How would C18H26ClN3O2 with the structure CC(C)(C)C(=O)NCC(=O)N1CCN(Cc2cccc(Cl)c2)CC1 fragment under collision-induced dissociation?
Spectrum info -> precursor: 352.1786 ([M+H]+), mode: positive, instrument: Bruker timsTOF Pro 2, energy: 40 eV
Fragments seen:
strong (>30%): 125.016 [C7H6Cl+] 211.100 [C11H16ClN2+]
medium (5-30%): 85.065 [C5H9O+] 85.076 [C4H9N2+] 114.092 [C6H12NO+] 142.087 [C7H12NO2+] 209.084 [C11H14ClN2+]
weak (<5%): 168.058 [C9H11ClN+]
Ion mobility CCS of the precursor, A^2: 180.0
